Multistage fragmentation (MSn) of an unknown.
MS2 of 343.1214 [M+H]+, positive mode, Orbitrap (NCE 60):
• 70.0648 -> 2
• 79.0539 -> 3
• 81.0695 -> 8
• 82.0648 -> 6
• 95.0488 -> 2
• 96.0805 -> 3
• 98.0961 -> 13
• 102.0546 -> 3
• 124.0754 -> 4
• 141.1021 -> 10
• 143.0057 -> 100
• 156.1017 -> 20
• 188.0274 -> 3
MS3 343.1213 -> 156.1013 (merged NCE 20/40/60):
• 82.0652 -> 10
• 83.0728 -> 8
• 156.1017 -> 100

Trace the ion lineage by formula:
C16H21ClFN2O3+ -(C8H7ClFNO)-> C8H14NO2+
Best-fit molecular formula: C16H20ClFN2O3. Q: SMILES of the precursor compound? COC(=O)N1CCC(CNC(=O)Cc2c(F)cccc2Cl)CC1.
